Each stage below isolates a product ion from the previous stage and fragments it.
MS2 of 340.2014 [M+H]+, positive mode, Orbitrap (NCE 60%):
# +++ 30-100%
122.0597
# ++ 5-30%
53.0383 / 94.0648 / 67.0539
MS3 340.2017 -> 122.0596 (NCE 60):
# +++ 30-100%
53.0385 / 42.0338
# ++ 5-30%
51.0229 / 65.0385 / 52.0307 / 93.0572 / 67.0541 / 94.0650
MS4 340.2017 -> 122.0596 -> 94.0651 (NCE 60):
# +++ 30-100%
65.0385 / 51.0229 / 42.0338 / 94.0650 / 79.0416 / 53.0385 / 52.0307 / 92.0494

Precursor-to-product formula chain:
C20H26N3O2+ -(C13H18N2O)-> C7H8NO+ -(CO)-> C6H8N+
What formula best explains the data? C20H25N3O2
Tentative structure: COc1ccc(CN2CCN(C(=O)CCc3ccccc3)CC2)cn1
What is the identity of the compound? 1-{4-[(6-METHOXYPYRIDIN-3-YL)METHYL]PIPERAZIN-1-YL}-3-PHENYLPROPAN-1-ONE
